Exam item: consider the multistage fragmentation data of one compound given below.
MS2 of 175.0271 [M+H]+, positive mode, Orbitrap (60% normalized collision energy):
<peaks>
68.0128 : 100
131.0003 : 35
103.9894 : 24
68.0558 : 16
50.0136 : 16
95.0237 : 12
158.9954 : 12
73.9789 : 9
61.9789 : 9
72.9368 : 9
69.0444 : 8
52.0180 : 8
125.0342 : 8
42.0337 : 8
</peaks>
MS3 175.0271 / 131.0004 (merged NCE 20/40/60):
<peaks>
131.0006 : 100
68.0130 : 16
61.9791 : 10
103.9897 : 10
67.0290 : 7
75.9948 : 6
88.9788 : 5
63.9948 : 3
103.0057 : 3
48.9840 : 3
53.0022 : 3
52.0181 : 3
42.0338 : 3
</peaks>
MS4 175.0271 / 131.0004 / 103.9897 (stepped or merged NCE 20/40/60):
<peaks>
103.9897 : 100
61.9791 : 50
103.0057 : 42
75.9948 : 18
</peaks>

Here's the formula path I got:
C6H8ClN2O2+, minus C2H4O gives C4H4ClN2O+, minus CHN gives C3H3ClNO+
FORMULA	C6H7ClN2O2
SMILES	COc1cc(Cl)nnc1OC
NAME	6-CHLORO-3,4-DIMETHOXYPYRIDAZINE
